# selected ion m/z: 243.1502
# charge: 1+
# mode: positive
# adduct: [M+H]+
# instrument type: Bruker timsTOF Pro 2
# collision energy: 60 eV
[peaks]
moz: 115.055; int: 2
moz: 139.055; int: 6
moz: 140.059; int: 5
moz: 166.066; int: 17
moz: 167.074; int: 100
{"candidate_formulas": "C15H18N2O (+4.2 ppm), C9H20F2N2O3 (-5.3 ppm), C10H18F4N2 (+9.5 ppm); 8 CHNOPSFCl formulas within 10 ppm", "formula": "C15H18N2O", "fragments": "167.074 C12H9N+; 166.066 C12H8N+", "groups": "alcohol, secondary amine, benzene ring, pyridine", "smiles": "OCCCNC(c1ccccc1)c1ccccn1", "name": "3-{[phenyl(pyridin-2-yl)methyl]amino}propan-1-ol"}
